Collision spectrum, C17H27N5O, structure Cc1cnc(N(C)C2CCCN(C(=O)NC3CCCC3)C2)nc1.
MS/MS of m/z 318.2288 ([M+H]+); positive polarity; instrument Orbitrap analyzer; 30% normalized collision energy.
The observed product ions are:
84.080   100% <C5H10N+>;
195.149   12% <C11H19N2O+>;
207.160   70% <C11H19N4+>;
233.140   16% <C12H17N4O+>;
318.230   12% <C17H28N5O+>
